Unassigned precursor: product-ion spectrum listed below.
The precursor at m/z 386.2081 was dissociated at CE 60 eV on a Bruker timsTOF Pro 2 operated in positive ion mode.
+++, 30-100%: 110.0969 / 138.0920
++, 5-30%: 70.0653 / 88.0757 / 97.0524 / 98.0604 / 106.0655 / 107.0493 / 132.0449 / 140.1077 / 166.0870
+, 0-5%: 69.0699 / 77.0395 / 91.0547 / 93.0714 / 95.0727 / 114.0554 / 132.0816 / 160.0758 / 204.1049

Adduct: [M+H]+
Precursor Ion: C21H28N3O4+
Formula: C21H27N3O4
Smiles: Cc1nc(CC(C)C)oc1C(=O)Nc1ccc(CC(=O)N2CCOCC2)cc1
